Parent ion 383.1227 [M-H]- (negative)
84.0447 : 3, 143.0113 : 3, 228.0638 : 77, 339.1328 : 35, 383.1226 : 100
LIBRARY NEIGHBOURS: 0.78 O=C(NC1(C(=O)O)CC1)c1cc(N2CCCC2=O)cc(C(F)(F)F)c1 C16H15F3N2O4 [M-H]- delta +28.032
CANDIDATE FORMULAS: C18H19F3N2O4 (+0.7 ppm), C22H25O2PS (-3.4 ppm), C11H25ClN8OS2 (+4.8 ppm); 134 CHNOPSFCl formulas within 10 ppm
FORMULA: C18H19F3N2O4
FRAGMENTS: 339.1328 C17H18F3N2O2-, 228.0638 C11H9F3NO-, 84.0447 C4H6NO-
RDBE: 9
GROUPS: carboxylic acid; amide; lactam; benzene ring; piperidine; trifluoromethyl
SMILES: C1CCC(=O)N1c1cc(C(=O)N2CCCC(C(=O)O)C2)cc(C(F)(F)F)c1
INSTRUMENT: Bruker timsTOF Pro 2
COLLISION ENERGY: stepped 20/40/60 eV
CCS: 195.3
